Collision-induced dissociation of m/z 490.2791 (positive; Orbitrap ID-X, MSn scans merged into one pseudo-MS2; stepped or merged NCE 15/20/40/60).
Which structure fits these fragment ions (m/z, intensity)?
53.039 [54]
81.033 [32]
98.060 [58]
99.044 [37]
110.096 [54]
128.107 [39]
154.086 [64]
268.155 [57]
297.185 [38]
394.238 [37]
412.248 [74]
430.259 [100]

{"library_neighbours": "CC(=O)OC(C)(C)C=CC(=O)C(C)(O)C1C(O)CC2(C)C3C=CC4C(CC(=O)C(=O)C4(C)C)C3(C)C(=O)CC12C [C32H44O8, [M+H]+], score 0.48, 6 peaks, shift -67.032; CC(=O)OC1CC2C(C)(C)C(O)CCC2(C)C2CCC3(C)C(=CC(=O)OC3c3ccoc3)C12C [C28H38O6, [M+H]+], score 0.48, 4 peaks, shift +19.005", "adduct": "[M+H-H2O]+", "formula": "C27H41NO8", "fragments": "430.259 C25H36NO5+; 412.248 C25H34NO4+; 268.155 C14H22NO4+; 154.086 C8H12NO2+; 128.107 C7H14NO+; 110.096 C7H12N+; 98.060 C5H8NO+; 53.039 C4H5+", "np_class": "Fatty acids / Fatty amides / N-acyl amines", "smiles": "CC(=O)OC(C)C=CC(=O)NC1CC(C)C(CC=C(C)C=CC2OC(C)(O)CC3(CO3)C2O)OC1C"}
